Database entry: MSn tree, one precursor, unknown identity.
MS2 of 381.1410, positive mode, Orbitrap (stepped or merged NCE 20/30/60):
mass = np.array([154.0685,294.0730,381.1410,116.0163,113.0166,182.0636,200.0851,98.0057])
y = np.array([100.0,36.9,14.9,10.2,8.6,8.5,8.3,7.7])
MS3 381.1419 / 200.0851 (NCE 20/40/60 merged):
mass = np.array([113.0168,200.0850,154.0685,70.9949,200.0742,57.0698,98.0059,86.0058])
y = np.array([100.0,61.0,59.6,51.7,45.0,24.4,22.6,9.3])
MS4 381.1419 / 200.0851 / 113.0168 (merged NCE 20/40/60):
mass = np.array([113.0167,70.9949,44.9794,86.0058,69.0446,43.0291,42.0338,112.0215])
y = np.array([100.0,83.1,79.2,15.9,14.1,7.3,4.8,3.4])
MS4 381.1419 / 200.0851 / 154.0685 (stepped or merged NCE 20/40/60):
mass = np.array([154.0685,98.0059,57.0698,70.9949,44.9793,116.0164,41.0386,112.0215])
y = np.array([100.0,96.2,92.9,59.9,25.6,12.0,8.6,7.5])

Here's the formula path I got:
C17H25N4O2S2+, minus C9H11NOS gives C8H14N3OS+, minus C4H9NO gives C4H5N2S+
C17H25N4O2S2+, minus C9H11NOS gives C8H14N3OS+, minus H2N2O gives C8H12NS+
Selected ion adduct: [M+H]+
What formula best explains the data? C17H24N4O2S2
Identify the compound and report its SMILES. CC(C)(C)c1nc(CC(=O)Nc2nc(CN3CCOCC3)cs2)cs1
